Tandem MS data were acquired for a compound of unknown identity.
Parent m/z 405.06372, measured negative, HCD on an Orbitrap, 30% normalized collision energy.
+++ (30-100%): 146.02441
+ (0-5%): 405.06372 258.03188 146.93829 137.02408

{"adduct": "[M-H]-", "neutral_mass": "406.0720", "fragments": "258.03188 C14H9ClNO2-; 146.02441 C8H4NO2-", "formula": "C22H15ClN2O4", "rdbe": "16", "class": "Anilides", "groups": "amide, imide, phenol, benzene ring, aryl chloride", "smiles": "O=C(Nc1ccc(Cl)cc1CN1C(=O)c2ccccc2C1=O)c1ccccc1O", "name": "CPPHA"}
